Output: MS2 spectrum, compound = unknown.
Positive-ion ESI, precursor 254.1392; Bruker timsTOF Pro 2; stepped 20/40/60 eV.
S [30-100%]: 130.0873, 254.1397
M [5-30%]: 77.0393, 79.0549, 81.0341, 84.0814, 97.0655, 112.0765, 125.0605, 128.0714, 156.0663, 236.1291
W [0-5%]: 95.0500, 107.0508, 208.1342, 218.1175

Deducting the [M+H]+ adduct from the precursor gives 254.1392 - 1.0073 = 253.1319 Da.
The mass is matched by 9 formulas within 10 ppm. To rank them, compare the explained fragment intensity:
C13H19NO4 +2.0 ppm, 98%
C7H20N5O3P +6.1 ppm, 74%
C8H20ClN5O2 +5.4 ppm, 63%
C10H20FNO5 -2.5 ppm, 59%
Most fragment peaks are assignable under C13H19NO4, so it is kept (+2.0 ppm, RDBE 5).
Consistent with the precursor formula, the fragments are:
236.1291 C13H18NO3+, loss of water (H2O)
156.0663 C7H10NO3+, loss of C6H10O
130.0873 C6H12NO2+, loss of C7H8O2
128.0714 C6H10NO2+, loss of C7H10O2
112.0765 C6H10NO+, loss of C7H10O3
97.0655 C6H9O+, loss of C7H11NO3
84.0814 C5H10N+, loss of C8H10O4; tetrahydropyridinium (piperidine type)
79.0549 C6H7+, loss of C7H13NO4
77.0393 C6H5+, loss of C7H15NO4
Final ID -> O=C(O)C1CCCN(C(=O)C2CC3CCC2O3)C1 | C13H19NO4
